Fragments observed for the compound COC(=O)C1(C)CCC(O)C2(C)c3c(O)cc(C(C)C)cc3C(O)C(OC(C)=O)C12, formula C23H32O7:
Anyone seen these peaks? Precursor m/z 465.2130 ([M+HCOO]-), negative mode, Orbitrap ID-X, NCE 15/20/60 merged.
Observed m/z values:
large: 215.1069 [C14H15O2-]	253.1221 [C17H17O2-]	419.2053 [C23H31O7-]. medium: 59.0135 [C2H3O2-]	187.1123 [C13H15O-]	200.0837 [C13H12O2-]	238.0989 [C16H14O2-]	243.1379 [C16H19O2-]	271.1326 [C17H19O3-]	359.1842 [C21H27O5-]. small: 55.0186 [C3H3O-]	227.1432 [C16H19O-]	269.1162 [C17H17O3-]	303.1588 [C18H23O4-].
